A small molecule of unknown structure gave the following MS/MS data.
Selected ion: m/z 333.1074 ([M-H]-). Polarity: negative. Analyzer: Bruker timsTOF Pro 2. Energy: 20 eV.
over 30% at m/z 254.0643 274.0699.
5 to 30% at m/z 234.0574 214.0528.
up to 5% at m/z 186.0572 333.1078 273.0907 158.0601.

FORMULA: C14H17F3N2O4
SMILES: c1(C(=O)N2CCCC(O)(CC(N)=O)C2)cc(C)oc1C(F)(F)F
